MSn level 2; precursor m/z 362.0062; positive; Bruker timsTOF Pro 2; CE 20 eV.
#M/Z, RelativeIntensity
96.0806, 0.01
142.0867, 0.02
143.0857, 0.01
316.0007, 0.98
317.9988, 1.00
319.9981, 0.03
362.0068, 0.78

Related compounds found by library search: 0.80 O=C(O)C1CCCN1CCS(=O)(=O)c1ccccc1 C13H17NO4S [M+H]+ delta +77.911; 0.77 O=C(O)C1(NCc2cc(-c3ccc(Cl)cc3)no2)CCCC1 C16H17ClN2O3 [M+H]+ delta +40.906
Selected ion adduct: [M+H]+
What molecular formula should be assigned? C13H16BrNO4S
Peak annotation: 316.0007 C12H15BrNO2S+
Determine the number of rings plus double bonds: 6
Top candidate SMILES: O=C(O)C1CCCN1CCS(=O)(=O)c1ccc(Br)cc1
